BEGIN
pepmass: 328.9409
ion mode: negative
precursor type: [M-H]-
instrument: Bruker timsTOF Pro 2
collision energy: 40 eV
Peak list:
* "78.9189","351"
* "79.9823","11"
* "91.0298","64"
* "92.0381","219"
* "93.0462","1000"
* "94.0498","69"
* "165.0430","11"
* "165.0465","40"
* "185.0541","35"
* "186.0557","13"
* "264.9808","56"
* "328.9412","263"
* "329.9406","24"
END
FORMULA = C11H8BrFN2O2S
SMILES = O=S(=O)(Nc1ccncc1)c1ccc(F)c(Br)c1
